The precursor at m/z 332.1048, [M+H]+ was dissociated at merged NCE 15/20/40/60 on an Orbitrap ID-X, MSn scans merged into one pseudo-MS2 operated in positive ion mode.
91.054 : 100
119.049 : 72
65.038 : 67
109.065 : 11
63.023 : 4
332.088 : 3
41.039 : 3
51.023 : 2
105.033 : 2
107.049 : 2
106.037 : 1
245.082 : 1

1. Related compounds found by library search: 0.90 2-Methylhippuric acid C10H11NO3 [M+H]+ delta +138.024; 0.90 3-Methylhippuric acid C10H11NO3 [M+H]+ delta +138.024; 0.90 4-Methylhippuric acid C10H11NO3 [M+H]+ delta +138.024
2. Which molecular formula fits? C18H18ClNO3
3. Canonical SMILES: Cc1ccccc1C(=O)OCC(=O)NCCc1ccc(Cl)cc1
4. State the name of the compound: {[2-(4-chlorophenyl)ethyl]carbamoyl}methyl 2-methylbenzoate
